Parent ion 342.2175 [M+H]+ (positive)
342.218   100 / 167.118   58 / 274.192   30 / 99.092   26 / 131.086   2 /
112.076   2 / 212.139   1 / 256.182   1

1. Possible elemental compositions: C20H27N3O2 (-0.3 ppm), C10H25F2N9O2 (+0.9 ppm), C13H27N9S (-2.3 ppm), C14H32ClN3O4 (+6.1 ppm); 26 CHNOPSFCl formulas within 10 ppm
2. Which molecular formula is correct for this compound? C20H27N3O2
3. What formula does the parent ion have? C20H28N3O2+
4. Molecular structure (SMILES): O=C(CN1CCN(C(=O)C2CC2)CC1)NCC1(c2ccccc2)CC1
5. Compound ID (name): 2-(4-cyclopropanecarbonylpiperazin-1-yl)-N-[(1-phenylcyclopropyl)methyl]acetamide
6. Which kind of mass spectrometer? Bruker timsTOF Pro 2
7. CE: 20 eV
8. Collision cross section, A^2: 189.8
